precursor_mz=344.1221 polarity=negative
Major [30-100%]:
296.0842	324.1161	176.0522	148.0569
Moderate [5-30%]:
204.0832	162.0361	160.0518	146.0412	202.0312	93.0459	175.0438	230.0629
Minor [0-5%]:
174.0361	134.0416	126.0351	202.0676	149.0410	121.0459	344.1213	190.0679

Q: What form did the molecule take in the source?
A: [M-H]-
Q: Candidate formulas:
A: C20H21ClFNO (-0.6 ppm), C14H29Cl2NO2S (-0.7 ppm), C18H17F2N3O2 (+1.4 ppm), C10H25Cl2N7S (+7.1 ppm), C16H25ClNO3P (+9.6 ppm); 67 CHNOPSFCl formulas within 10 ppm
Q: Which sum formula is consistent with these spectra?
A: C18H17F2N3O2
Q: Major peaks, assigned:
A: 324.1161 C18H15FN3O2-; 296.0842 C16H11FN3O2-; 176.0522 C10H7FNO-
Q: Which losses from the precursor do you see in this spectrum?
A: FH (hydrogen fluoride) to 324.1161
Q: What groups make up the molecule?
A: amide, benzene ring, pyridine, aryl fluoride
Q: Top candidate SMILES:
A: O=C(CNC(=O)C1(c2ccc(F)cc2F)CCC1)Nc1cccnc1
Q: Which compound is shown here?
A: 2-{[1-(2,4-difluorophenyl)cyclobutyl]formamido}-N-(pyridin-3-yl)acetamide
Q: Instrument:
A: Bruker timsTOF Pro 2
Q: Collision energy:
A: 20/40/60 eV combined
Q: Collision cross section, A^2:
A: 182.6
